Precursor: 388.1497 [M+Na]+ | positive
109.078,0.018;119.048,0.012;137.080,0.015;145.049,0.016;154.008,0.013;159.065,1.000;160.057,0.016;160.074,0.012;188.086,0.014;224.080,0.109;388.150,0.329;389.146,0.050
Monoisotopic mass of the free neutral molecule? 365.1600
Candidate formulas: C15H28FN3O2S2 (-0.6 ppm), C18H19N7O2 (+1.2 ppm), C16H29Cl2N3O2 (-8.8 ppm); 68 CHNOPSFCl formulas within 10 ppm
What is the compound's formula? C18H19N7O2
Can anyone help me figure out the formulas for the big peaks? 224.080 C11H11N3NaO+; 159.065 C6H8N4Na+
Candidate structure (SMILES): CN1Cc2nncn2CC1c1nc(-c2cccc(N3CCCC3=O)c2)no1
Instrument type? Bruker timsTOF Pro 2
Which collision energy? 40 eV
Collision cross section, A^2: 186.7
